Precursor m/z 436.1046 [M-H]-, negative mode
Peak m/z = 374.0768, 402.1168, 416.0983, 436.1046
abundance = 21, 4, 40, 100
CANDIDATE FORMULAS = C16H31Cl2FNO3PS (-1.0 ppm), C17H20F4N3O4P (-2.0 ppm), C19H18F3N5O2S (-3.3 ppm); 124 CHNOPSFCl formulas within 5 ppm
FORMULA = C19H18F3N5O2S
FRAGMENTS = 416.0983 C19H16F2N5O2S-, 402.1168 C19H15F3N5O2-, 374.0768 C18H14F2N3O2S-
NEUTRAL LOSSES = FH (hydrogen fluoride) to 416.0983, H2S (hydrogen sulfide) to 402.1168
SMILES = CC1OCC2(c3cc(NC(=O)c4cnc(C(F)F)cn4)ccc3F)N=C(N)SCC12
NAME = Elenbecestat
INSTRUMENT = Orbitrap ID-X
COLLISION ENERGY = NCE 20
